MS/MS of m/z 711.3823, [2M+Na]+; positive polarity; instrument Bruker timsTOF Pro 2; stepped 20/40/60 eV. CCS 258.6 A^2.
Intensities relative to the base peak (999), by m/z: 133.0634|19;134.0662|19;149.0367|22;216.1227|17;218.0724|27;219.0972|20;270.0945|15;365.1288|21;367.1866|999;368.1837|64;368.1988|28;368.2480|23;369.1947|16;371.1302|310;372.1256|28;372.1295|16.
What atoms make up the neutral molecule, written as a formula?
C17H24N6O2
What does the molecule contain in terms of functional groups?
amide, piperidine, pyrazole
Annotated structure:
CCCn1ncc(C(=O)N2CCCC(c3nc(=O)[nH][nH]3)C2)c1C1CC1
